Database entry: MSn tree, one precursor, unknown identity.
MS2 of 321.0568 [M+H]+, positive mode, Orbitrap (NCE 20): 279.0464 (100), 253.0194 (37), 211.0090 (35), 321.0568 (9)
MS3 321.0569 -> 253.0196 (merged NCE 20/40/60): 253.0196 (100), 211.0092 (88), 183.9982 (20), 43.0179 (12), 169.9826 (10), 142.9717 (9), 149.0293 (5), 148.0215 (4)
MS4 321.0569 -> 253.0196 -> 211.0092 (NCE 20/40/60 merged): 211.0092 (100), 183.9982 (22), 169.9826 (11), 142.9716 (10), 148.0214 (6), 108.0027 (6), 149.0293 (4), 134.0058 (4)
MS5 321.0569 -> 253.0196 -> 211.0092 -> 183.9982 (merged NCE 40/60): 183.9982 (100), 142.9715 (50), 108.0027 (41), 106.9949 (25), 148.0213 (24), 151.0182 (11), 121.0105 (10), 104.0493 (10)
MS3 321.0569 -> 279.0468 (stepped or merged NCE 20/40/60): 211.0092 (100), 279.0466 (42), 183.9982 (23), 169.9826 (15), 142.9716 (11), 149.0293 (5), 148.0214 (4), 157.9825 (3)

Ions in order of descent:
C14H14ClN4OS+ -(C3H4N2)-> C11H10ClN2OS+ -(C2H2O)-> C9H8ClN2S+ -(CHN)-> C8H7ClNS+
C14H14ClN4OS+ -(C2H2O)-> C12H12ClN4S+
Q: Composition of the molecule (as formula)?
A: C14H13ClN4OS
Q: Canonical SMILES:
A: CC(=O)N(CCn1cccn1)c1nc2c(Cl)cccc2s1
